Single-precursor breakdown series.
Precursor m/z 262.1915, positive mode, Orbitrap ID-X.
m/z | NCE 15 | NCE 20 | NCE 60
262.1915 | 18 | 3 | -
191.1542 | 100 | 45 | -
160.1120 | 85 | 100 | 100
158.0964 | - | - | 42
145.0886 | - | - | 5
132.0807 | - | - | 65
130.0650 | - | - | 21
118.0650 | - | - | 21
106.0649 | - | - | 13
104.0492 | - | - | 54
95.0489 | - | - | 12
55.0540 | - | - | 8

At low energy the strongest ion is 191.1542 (C12H19N2+), but at high energy 160.1120 (C11H14N+) outgrows it.
adduct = [M+H]+
fragments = 191.1542 C12H19N2+, 160.1120 C11H14N+, 158.0964 C11H12N+, 132.0807 C9H10N+, 130.0650 C9H8N+, 118.0650 C8H8N+, 106.0649 C7H8N+, 104.0492 C7H6N+
formula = C15H23N3O
smiles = CCNC(=O)N(C)C1CCCN(c2ccccc2)C1
